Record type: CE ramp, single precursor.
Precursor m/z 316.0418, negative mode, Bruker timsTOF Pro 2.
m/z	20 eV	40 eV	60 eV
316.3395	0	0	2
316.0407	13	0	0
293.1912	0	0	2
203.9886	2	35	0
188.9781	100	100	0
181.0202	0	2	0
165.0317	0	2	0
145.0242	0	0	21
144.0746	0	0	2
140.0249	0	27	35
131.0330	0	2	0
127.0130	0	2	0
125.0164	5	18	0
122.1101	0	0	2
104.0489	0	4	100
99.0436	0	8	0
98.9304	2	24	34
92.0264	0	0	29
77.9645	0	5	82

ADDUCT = [M-H]-
FRAGMENTS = 203.9886 C7H7ClNO2S-; 188.9781 C7H6ClO2S-; 125.0164 C7H6Cl-; 77.9645 NO2S-
FORMULA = C13H16ClNO4S
SMILES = Cc1ccc(Cl)c(S(=O)(=O)N2CCCC2(C)C(=O)O)c1
